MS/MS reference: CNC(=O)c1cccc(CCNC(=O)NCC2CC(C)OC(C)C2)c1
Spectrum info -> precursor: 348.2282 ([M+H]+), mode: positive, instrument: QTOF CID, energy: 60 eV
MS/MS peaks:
91.0553:31|103.0548:94|105.0709:78|131.0499:100|144.0815:28|148.0761:36|162.0922:50
CCS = 184.3
